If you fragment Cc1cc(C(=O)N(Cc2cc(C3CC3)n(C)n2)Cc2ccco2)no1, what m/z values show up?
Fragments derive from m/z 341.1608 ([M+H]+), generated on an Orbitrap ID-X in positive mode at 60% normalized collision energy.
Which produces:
       m/z  intensité attribution
================================
   53.0384         14      C4H5+
   81.0331        100     C5H5O+
   95.0602          5    C5H7N2+
  135.0914         33   C8H11N2+
  171.0914          5
